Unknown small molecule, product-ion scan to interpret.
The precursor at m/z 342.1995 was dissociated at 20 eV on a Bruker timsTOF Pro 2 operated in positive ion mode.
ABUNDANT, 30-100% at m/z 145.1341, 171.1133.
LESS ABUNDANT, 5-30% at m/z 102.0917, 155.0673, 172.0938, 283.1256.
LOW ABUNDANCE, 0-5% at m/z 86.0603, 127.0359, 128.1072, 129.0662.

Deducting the [M+H]+ adduct from the precursor gives 342.1995 - 1.0073 = 341.1922 Da.
Candidate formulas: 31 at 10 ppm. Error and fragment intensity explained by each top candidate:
C12H23N9O3 -0.5 ppm, 83%
C17H25F2N3O2 +2.2 ppm, 96%
C13H32N3O3PS +5.9 ppm, 87%
A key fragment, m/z 172.0938, matches C9H12F2N+ derived from C17H25F2N3O2 and has no counterpart in C13H32N3O3PS.
Given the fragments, C17H25F2N3O2 is the most plausible formula (+2.2 ppm; RDBE 6).
Identify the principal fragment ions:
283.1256 C14H17F2N2O2+, loss of C3H9N
172.0938 C9H12F2N+, loss of C8H14N2O2
171.1133 C8H15N2O2+, loss of C9H11F2N
155.0673 C9H9F2+, loss of C8H17N3O2
145.1341 C7H17N2O+, loss of C10H9F2NO
128.1072 C7H14NO+, loss of C10H12F2N2O
102.0917 C5H12NO+, loss of C12H14F2N2O
Top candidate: 3-({[1-(2,5-difluorophenyl)propyl]carbamoyl}amino)-N-(propan-2-yl)butanamide, C17H25F2N3O2, SMILES CCC(NC(=O)NC(C)CC(=O)NC(C)C)c1cc(F)ccc1F
